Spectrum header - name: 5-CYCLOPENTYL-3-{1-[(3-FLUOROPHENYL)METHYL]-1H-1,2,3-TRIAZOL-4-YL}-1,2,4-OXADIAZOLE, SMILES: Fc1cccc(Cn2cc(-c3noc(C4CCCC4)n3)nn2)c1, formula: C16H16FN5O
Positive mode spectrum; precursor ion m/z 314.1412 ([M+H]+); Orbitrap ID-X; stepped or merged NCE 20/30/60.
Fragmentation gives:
**LARGE (above 30% of base peak)** 109.044	314.141
**MEDIUM (5-30%)** 69.070	190.077
**SMALL (below 5%)** 163.066	83.029	97.064
